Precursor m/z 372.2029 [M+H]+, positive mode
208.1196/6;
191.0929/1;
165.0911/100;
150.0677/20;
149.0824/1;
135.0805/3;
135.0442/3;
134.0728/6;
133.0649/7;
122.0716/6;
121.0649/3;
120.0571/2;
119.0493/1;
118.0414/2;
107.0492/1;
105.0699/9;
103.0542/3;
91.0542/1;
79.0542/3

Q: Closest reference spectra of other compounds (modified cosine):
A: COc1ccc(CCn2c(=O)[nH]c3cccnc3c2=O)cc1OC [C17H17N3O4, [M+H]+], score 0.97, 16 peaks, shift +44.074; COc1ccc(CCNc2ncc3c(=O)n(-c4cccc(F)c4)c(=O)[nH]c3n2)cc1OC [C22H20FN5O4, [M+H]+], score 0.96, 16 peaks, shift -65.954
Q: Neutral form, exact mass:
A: 371.1957
Q: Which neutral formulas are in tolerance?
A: C19H25N5O3 (-0.3 ppm), C19H33NO2S2 (+0.9 ppm), C16H34FNO3S2 (-2.1 ppm); 24 CHNOPSFCl formulas within 5 ppm
Q: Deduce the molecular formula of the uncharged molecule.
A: C19H25N5O3
Q: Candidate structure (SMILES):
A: COc1ccc(C(C)NC(=O)N2CCN(c3ncccn3)CC2)cc1OC
Q: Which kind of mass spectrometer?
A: Orbitrap ID-X
Q: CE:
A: NCE 15/20/60 merged
